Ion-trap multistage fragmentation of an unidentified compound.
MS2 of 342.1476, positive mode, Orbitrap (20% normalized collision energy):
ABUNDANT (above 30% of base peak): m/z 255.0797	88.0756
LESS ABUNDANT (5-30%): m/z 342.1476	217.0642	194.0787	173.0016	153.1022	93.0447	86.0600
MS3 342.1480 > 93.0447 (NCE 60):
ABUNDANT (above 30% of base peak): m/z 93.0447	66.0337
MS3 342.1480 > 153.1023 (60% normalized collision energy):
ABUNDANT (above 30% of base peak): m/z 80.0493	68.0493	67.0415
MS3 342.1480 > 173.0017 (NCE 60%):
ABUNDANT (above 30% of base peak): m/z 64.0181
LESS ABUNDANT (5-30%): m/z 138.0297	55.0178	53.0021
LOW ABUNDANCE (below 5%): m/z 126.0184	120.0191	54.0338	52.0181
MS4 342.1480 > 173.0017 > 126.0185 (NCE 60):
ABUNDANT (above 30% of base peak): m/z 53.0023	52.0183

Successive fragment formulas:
C15H24N3O4S+ -(C10H19NO4S)-> C5H5N2+
C15H24N3O4S+ -(C10H19NO)-> C5H5N2O3S+ -(HNS)-> C5H4NO3+
{"adduct": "[M+H]+", "formula": "C15H23N3O4S", "smiles": "O=S(=O)(c1c[nH]c(C(=O)NC2CCCCC2)c1)N1CCOCC1"}
